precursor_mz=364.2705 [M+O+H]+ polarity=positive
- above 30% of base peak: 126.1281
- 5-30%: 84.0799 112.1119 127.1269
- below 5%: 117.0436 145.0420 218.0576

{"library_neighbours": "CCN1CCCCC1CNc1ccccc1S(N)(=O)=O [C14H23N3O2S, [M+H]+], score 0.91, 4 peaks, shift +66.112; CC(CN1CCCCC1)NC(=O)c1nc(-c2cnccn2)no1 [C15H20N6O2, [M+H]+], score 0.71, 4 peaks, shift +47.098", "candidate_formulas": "C19H33N5O (-0.6 ppm), C19H41NS2 (+0.8 ppm), C18H38ClN3O (-5.9 ppm), C19H38FNOS (+7.2 ppm); 7 CHNOPSFCl formulas within 10 ppm", "formula": "C19H33N5O", "smiles": "CCOc1ccnc(N2CCCN(CCN3CCC(C)CC3)CC2)n1", "instrument": "Bruker timsTOF Pro 2", "collision_energy": "40 eV", "ccs": "195.1"}
